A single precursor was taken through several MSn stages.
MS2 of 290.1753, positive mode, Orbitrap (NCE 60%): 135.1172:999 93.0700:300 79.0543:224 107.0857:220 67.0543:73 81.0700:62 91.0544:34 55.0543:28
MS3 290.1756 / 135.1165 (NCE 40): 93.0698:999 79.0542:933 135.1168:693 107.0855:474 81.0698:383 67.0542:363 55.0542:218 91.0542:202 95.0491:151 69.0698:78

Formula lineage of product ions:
C17H24NO3+, minus C7H9NO3 gives C10H15+
Q: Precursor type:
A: [M+H]+
Q: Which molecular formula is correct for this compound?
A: C17H23NO3
Q: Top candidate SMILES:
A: COCc1ccc(C(=O)NC23CC4CC(CC(C4)C2)C3)o1
